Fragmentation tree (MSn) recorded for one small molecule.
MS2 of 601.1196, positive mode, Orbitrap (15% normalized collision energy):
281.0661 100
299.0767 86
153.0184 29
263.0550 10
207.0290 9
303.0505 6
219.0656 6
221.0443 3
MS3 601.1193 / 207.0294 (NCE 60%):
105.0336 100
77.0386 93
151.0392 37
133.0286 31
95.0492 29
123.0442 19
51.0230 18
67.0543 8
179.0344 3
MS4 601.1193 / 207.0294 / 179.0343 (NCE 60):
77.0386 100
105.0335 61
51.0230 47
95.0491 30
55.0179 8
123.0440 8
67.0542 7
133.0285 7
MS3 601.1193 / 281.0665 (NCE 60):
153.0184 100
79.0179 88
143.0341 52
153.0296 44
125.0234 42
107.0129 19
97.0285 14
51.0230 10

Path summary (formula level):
C28H25O15+, minus C18H18O10 gives C10H7O5+, minus CO gives C9H7O4+
C28H25O15+, minus C15H12O8 gives C13H13O7+
ADDUCT	[M+H]+
FORMULA	C28H24O15
CLASS	Flavonoid glycosides
NP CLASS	Shikimates and Phenylpropanoids; Flavonoids; Flavonols
SMILES	CC1OC(Oc2c(-c3ccc(O)c(O)c3)oc3cc(O)cc(O)c3c2=O)C(OC(=O)c2cc(O)c(O)c(O)c2)C(O)C1O
NAME	2''-O-Galloylquercitrin
